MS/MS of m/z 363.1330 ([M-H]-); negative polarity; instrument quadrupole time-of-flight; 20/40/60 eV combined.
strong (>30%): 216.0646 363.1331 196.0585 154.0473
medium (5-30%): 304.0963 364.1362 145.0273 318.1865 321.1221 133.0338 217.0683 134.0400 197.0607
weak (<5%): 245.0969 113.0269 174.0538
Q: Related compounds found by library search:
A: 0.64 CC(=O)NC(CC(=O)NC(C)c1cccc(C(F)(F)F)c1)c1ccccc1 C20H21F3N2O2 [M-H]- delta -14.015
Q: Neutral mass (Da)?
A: 364.1399
Q: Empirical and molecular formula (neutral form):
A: C19H19F3N2O2
Q: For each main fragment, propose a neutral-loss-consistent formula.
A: 321.1221 C17H16F3N2O-; 304.0963 C17H13F3NO-; 216.0646 C10H9F3NO-; 196.0585 C10H8F2NO-; 154.0473 C8H6F2N-; 145.0273 C7H4F3-; 134.0400 C8H5FN-; 133.0338 C8H4FN-
Q: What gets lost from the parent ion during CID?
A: C2H2O (ketene) to 321.1221
Q: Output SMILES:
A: CC(=O)NC(CC(=O)NCc1ccc(C(F)(F)F)cc1)c1ccccc1
